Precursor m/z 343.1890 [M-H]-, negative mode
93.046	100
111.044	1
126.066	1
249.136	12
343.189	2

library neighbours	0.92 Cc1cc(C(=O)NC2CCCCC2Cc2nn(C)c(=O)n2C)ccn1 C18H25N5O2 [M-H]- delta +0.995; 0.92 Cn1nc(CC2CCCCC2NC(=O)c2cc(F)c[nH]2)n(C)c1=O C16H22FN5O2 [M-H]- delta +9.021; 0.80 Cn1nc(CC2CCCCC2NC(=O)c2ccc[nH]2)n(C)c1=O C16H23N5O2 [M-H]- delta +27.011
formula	C17H24N6O2
fragments	249.136 C12H17N4O2-; 93.046 C5H5N2-
rdbe	9
smiles	Cc1ncncc1C(=O)NC1CCCCC1Cc1nn(C)c(=O)n1C
instrument	Bruker timsTOF Pro 2
collision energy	40 eV
ccs	186.2
